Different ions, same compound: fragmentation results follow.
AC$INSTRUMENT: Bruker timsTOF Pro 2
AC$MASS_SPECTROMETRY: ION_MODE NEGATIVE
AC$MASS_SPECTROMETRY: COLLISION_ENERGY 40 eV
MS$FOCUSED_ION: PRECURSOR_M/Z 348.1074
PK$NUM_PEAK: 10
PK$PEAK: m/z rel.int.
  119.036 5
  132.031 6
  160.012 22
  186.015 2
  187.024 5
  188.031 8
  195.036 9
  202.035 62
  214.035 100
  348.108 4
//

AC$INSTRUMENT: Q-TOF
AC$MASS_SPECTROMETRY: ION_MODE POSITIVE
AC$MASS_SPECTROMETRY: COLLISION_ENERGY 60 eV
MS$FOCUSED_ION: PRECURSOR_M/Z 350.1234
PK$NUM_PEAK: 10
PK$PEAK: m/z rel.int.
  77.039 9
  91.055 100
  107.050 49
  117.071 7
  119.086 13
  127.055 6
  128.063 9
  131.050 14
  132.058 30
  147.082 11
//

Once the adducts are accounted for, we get 349.1147 from 348.1074 as [M-H]-; 349.1161 from 350.1234 as [M+H]+.
1. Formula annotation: C16H14F3N5O
2. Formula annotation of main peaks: from the [M-H]- precursor, 214.035 C7H3F3N5-, 202.035 C6H3F3N5-, 187.024 C6H2F3N4-, 132.031 C5H2N5-, 119.036 C5H3N4-
3. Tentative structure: FC(F)(F)c1cc(NCC2CCOc3ccccc32)n2ncnc2n1
